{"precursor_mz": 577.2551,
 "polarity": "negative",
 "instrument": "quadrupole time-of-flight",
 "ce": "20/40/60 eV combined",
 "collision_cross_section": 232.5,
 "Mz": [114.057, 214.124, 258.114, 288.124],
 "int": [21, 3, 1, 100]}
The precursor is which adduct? [2M-H]-. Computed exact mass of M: 289.1314. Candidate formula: C16H19NO4. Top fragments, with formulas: 288.124 C16H18NO4-; 214.124 C14H16NO-; 114.057 C5H8NO2-. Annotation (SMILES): O=C(O)C1CCN(C(=O)CC2OCCc3ccccc32)C1.
